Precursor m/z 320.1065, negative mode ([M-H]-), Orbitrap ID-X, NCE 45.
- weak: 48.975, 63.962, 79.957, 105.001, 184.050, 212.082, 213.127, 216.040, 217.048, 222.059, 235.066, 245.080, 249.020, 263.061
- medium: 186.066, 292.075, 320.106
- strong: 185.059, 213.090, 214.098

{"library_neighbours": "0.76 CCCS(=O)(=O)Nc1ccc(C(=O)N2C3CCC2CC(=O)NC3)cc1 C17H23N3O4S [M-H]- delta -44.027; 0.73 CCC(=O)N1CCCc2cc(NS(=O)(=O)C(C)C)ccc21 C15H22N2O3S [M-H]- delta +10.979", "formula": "C15H19N3O3S", "fragments": "292.075 C13H14N3O3S-; 214.098 C12H12N3O-; 213.090 C12H11N3O-; 186.066 C10H8N3O-; 185.059 C10H7N3O-; 63.962 O2S-", "smiles": "O=S(=O)(CCC)Nc1cccc(-c2ccc(OCC)nn2)c1"}
